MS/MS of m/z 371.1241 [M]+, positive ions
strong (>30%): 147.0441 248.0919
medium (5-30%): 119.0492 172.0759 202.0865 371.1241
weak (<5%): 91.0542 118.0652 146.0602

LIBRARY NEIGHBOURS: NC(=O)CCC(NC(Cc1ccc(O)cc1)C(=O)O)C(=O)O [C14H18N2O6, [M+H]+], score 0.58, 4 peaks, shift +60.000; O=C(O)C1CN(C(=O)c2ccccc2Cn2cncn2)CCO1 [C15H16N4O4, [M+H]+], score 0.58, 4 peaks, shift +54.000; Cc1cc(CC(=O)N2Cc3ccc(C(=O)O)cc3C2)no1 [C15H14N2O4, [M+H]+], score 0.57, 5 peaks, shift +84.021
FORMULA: C19H19N2O6+
FRAGMENTS: 248.0919 C13H14NO4+, 202.0865 C12H12NO2+, 172.0759 C11H10NO+, 147.0441 C9H7O2+, 119.0492 C8H7O+
CLASS: Organic acids and derivatives > Carboxylic acids and derivatives > Amino acids, peptides, and analogues
GROUPS: carboxylic acid, amide, phenol, benzene ring, pyridine
SMILES: O=C(C=Cc1ccc(O)cc1)NC(CC[n+]1cccc(C(=O)O)c1)C(=O)O
INSTRUMENT: Orbitrap ID-X
COLLISION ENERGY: merged NCE 15/20/60
